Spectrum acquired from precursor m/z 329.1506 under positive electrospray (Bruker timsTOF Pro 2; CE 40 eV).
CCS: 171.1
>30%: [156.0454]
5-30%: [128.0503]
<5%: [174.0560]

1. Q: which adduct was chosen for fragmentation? [M+H]+
2. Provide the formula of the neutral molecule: C18H20N2O4
3. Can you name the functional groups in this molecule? carboxylic acid; amide; methoxy; benzene ring; pyridine; piperidine
4. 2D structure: COCC1(C(=O)O)CCCN(C(=O)c2cccc3cccnc23)C1
